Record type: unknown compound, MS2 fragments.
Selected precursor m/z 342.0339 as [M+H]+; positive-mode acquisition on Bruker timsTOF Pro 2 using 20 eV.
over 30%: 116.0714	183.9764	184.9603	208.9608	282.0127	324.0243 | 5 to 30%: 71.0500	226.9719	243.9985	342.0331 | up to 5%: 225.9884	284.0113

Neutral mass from [M+H]+: 342.0339 - 1.0073 = 341.0266 Da.
Elemental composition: C14H16BrNO4, +1.0 ppm, RDBE 7.
Assigned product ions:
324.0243 C14H15BrNO3+, loss of water (H2O)
282.0127 C12H13BrNO2+, loss of acetic acid (C2H4O2)
243.9985 C9H11BrNO2+, loss of C5H6O2
226.9719 C9H8BrO2+, loss of C5H9NO2
225.9884 C9H9BrNO+, loss of C5H8O3
208.9608 C9H6BrO+, loss of C5H11NO3
183.9764 C7H7BrN+, loss of C7H10O4
116.0714 C5H10NO2+, loss of C9H7BrO2
71.0500 C4H7O+, loss of C10H10BrNO3
Which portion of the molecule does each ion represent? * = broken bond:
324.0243 *C(=O)CC(NC(=O)C1CCCO1)c1cccc(Br)c1
282.0127 *C(NC(=O)C1CCCO1)c1cccc(Br)c1
243.9985 *NC(CC(=O)O)c1cccc(Br)c1
226.9719 *C(CC(=O)O)c1cccc(Br)c1
Everything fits O=C(O)CC(NC(=O)C1CCCO1)c1cccc(Br)c1, a C14H16BrNO4 molecule.
